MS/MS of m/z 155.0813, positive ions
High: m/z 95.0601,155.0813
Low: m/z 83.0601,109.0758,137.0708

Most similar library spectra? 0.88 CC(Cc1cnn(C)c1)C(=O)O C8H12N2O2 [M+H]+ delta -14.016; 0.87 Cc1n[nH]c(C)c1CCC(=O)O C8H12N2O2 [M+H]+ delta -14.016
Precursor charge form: [M+H]+
Which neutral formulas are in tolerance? C7H10N2O2 (-1.3 ppm)
Suggest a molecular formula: C7H10N2O2
Formula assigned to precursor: C7H11N2O2+
Losses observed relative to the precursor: H2O (water) to 137.0708; CH2O2 (formic acid (or H2O + CO)) to 109.0758; C2H4O2 (acetic acid) to 95.0601
Proposed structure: Cn1nccc1CCC(=O)O
Instrument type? Orbitrap ID-X
Energy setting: NCE 20
